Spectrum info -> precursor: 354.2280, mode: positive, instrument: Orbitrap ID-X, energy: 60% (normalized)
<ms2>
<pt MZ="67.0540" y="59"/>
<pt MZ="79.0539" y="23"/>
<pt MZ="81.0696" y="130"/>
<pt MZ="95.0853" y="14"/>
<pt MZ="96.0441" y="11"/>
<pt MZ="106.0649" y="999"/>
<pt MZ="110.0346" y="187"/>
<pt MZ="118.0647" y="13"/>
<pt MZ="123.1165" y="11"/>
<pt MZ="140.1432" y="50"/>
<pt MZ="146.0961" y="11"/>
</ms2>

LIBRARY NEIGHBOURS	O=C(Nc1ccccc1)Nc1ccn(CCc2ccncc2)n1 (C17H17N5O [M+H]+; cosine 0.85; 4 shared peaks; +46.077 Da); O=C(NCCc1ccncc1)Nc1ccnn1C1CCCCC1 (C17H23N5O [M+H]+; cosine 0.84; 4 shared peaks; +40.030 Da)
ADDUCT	[M+H]+
NEUTRAL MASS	353.2216
CANDIDATE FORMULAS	C20H35NS2 (-1.0 ppm), C19H31NO5 (+1.4 ppm), C16H32FNO6 (-1.8 ppm), C20H27N5O (-2.4 ppm), C12H29ClFN9 (-3.2 ppm); 11 CHNOPSFCl formulas within 5 ppm
FORMULA	C20H27N5O
SMILES	CC1CCN(C(=O)Nc2ccn(CCc3ccncc3)n2)CC12CCC2
